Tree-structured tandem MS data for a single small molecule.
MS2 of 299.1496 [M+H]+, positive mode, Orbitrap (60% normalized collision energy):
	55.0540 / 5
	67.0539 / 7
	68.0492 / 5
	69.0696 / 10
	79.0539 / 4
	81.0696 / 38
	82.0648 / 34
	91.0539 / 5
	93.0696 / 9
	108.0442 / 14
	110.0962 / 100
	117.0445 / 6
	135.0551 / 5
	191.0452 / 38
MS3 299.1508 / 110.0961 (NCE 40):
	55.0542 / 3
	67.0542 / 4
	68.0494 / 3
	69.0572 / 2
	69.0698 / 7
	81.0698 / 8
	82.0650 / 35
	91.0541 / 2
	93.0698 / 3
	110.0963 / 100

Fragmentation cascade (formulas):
C16H19N4O2+, minus C9H7N3O2 gives C7H12N+
Which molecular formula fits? C16H18N4O2. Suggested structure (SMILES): O=C(NC12CCCC1NCC2)c1coc(-c2ccccn2)n1.
